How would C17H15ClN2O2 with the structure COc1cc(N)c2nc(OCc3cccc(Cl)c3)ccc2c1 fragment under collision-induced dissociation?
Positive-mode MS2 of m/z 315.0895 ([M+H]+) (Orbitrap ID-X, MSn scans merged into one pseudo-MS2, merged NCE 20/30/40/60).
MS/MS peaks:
- 63.023: 124
- 65.039: 44
- 72.984: 85
- 89.039: 276
- 90.046: 127
- 92.049: 35
- 99.000: 162
- 116.049: 59
- 119.060: 102
- 125.015: 999
- 131.060: 21
- 132.068: 31
- 143.060: 71
- 147.055: 250
- 160.063: 88
- 161.071: 235
- 190.074: 600
- 315.090: 190
